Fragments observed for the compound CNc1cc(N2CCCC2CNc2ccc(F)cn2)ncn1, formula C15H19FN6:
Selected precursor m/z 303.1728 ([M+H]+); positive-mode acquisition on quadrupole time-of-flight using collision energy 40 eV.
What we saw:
81.046 7 C4H5N2+
125.051 4 C6H6FN2+
137.083 32 C6H9N4+
149.083 4 C7H9N4+
151.067 2 C8H8FN2+
163.099 22 C8H11N4+
179.099 5 C10H12FN2+
191.130 100 C10H15N4+
